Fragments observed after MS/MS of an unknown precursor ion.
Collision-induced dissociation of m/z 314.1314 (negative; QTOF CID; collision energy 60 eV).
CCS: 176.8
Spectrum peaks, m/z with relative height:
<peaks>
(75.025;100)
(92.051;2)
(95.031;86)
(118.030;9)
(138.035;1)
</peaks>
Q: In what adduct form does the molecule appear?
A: [M-H]-
Q: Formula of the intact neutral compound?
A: C17H18FN3O2
Q: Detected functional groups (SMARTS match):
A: amide; urea; benzene ring; aryl fluoride
Q: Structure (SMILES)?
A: CCNC(=O)NCc1cccc(NC(=O)c2cccc(F)c2)c1
Q: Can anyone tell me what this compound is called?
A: N-(3-{[(ethylcarbamoyl)amino]methyl}phenyl)-3-fluorobenzamide
